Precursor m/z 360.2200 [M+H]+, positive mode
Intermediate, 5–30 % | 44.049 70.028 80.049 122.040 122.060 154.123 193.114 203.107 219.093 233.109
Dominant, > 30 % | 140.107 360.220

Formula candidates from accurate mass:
C19H26FN5O (+1.6 ppm), C15H31F2NO6 (+2.2 ppm), C13H28F3N5O3 (-4.7 ppm); 14 CHNOPSFCl formulas within 5 ppm
Anyone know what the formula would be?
C19H26FN5O
For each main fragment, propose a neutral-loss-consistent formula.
219.093 C12H12FN2O+, 80.049 C5H6N+, 44.049 C2H6N+
What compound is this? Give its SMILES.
CC(C)CCn1cc(C(=O)N2CCN(c3cccc(F)c3)CC2C)nn1
Name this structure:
4-(3-fluorophenyl)-2-methyl-1-[1-(3-methylbutyl)-1H-1,2,3-triazole-4-carbonyl]piperazine
Instrument:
Orbitrap ID-X
CE:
merged NCE 15/20/60
